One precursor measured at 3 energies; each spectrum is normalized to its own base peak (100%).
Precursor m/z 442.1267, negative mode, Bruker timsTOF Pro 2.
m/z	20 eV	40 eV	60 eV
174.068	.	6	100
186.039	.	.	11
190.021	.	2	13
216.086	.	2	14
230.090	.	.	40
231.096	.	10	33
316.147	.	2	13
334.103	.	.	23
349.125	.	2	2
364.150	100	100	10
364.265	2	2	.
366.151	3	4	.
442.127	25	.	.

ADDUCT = [M-H]-
FORMULA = C22H25N3O3S2
SMILES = CCC(C)c1ccc(-c2csc(NC(=O)c3ccccc3N(C)S(C)(=O)=O)n2)cc1
NAME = N-{4-[4-(butan-2-yl)phenyl]-1,3-thiazol-2-yl}-2-(N-methylmethanesulfonamido)benzamide
